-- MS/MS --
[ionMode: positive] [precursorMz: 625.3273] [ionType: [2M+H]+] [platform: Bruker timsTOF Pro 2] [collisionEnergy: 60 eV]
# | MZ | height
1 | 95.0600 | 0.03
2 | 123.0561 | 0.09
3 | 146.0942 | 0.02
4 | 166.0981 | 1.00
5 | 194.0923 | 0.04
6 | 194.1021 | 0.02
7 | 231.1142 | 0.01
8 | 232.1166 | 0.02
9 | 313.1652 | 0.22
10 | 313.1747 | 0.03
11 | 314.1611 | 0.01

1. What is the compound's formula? C17H20N4O2
2. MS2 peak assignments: 313.1652 C17H21N4O2+; 194.0923 C9H12N3O2+; 166.0981 C8H12N3O+; 123.0561 C6H7N2O+; 95.0600 C5H7N2+
3. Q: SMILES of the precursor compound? Cc1nccn1CC(=O)NC(C)C(=O)N1CCc2ccccc21
